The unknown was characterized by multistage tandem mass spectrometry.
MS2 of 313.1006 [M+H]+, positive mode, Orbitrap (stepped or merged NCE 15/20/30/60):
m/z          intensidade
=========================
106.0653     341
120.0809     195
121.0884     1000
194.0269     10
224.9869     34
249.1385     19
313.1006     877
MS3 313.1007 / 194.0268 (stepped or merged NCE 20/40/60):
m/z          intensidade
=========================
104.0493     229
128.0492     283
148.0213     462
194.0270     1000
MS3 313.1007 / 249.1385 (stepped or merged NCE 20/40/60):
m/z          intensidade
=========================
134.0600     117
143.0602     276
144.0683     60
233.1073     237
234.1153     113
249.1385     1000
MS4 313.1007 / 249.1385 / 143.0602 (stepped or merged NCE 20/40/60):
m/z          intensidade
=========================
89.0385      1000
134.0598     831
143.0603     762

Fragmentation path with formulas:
C17H17N2O2S+, minus C8H9N gives C9H8NO2S+
Question: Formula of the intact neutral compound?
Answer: C17H16N2O2S
Question: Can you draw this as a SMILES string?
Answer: S(=O)(=O)(Nc1ccc(C)cc1C)c1cccc2cccnc12
Question: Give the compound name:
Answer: N-(2,4-dimethylphenyl)-8-quinolinesulfonamide
